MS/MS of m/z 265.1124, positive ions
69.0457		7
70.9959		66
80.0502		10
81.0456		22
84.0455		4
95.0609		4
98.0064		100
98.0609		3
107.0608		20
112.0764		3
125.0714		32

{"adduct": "[M+H]+", "neutral_mass": "264.1045", "formula": "C12H16N4OS", "fragments": "125.0714 C6H9N2O+; 98.0064 C4H4NS+; 81.0456 C4H5N2+", "rdbe": "7", "smiles": "c1cnn(CC2CN(Cc3cscn3)CCO2)c1", "instrument": "Bruker timsTOF Pro 2", "collision_energy": "60 eV", "ccs": "152.4"}
